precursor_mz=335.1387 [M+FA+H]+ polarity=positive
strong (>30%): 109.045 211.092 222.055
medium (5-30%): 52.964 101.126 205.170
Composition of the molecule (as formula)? C16H17FN2O2
Molecular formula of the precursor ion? C17H20FN2O4+
Any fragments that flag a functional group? 109.045 = fluorobenzyl
Elucidated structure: CCc1nc(C(=O)NC2CC(c3ccccc3F)C2)co1
Which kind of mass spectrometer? Bruker timsTOF Pro 2
Collision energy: 40 eV
Collision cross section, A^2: 245.8
